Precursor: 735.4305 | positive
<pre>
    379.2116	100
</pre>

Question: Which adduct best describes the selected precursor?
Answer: [2M+Na]+
Question: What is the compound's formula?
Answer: C20H28N4O2
Question: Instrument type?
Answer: Bruker timsTOF Pro 2
Question: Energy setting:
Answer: 40 eV
Question: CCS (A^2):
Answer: 275.1
